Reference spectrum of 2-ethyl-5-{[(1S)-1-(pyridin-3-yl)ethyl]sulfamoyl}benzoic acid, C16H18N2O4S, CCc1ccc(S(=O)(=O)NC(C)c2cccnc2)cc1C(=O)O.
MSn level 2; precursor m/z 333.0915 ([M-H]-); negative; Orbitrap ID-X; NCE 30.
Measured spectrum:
63.9621 (0.027) [O2S-] | 64.9699 (0.026) [HO2S-] | 79.9809 (0.181) [H2NO2S-] | 156.0125 (0.268) [C6H6NO2S-] | 180.0780 (0.031) | 184.0439 (1.000) [C8H10NO2S-] | 185.0392 (0.417) [C7H9N2O2S-] | 289.1032 (0.070) [C15H17N2O2S-]
